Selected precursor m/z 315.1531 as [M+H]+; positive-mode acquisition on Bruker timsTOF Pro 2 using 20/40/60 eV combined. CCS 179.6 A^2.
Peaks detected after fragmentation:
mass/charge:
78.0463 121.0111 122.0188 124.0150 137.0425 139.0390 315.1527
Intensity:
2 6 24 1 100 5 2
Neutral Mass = 314.1453
Precursor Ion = C18H23N2OS+
Fragments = 137.0425 C8H9S+, 122.0188 C7H6S+, 121.0111 C7H5S+
Formula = C18H22N2OS
Rdbe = 9
Groups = amide; primary amine; thioether; benzene ring
Smiles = CSc1ccc(CN(C)C(=O)C(CN)c2ccccc2)cc1
